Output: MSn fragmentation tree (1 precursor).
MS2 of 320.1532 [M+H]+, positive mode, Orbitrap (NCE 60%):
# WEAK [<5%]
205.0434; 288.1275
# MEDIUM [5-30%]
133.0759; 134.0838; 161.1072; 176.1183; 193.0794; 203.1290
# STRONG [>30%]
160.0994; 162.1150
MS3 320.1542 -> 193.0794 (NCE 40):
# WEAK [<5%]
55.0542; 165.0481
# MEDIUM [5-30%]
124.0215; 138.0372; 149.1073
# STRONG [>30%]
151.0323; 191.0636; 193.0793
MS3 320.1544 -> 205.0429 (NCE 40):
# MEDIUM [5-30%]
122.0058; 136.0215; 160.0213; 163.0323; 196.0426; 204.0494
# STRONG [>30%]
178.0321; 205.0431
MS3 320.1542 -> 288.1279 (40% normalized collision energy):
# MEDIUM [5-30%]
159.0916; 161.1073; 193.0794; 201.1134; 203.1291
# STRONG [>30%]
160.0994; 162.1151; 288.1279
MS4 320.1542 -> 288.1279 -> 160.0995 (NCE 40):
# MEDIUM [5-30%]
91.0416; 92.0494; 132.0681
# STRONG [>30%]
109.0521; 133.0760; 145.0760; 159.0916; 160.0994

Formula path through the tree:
C15H22N5OS+ -(CH4O)-> C14H18N5S+ -(C4H6N3S)-> C10H12N2+
{"formula": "C15H21N5OS", "smiles": "C(C)(OC)c1nsc(NCc2ccnc(N3CCCC3)c2)n1"}
